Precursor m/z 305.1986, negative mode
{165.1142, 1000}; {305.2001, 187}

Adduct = [M-H]-
Formula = C16H26N4O2
Smiles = CN1CCN(C(=O)CCC2CCCCO2)CC1c1ncc[nH]1
Instrument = Bruker timsTOF Pro 2
Collision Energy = 20 eV
Ccs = 174.6
